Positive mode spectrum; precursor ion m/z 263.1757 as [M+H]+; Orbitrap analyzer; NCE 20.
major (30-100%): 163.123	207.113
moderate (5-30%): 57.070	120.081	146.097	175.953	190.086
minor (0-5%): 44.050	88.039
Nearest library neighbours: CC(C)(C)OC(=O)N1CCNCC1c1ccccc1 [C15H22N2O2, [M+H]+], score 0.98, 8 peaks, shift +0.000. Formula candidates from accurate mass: C15H22N2O2 (+1.1 ppm), C8H22N8S (-1.5 ppm), C12H23FN2O3 (-3.2 ppm), C10H23ClN6 (+4.4 ppm). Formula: C15H22N2O2. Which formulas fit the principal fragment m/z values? 207.113 C11H15N2O2+; 190.086 C11H12NO2+; 163.123 C10H15N2+; 146.097 C10H12N+; 120.081 C8H10N+; 57.070 C4H9+.
